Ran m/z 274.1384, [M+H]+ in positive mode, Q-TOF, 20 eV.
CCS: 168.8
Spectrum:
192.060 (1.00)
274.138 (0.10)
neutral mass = 273.1300
fragments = 192.060 C9H10N3S+
formula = C15H19N3S
rdbe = 8
smiles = c1(-c2ccccc2)nnc(SCC2(C)CCC2)n1C
